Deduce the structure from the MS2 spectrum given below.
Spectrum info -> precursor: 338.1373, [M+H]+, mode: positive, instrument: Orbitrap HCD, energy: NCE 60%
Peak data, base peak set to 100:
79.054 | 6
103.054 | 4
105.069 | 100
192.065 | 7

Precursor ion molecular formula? C20H20NO4+. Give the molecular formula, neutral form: C20H19NO4. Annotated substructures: ester, methoxy, benzene ring, pyridine. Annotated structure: COC(=O)c1cc(OCc2ccccc2C)c2cc(OC)ccc2n1.
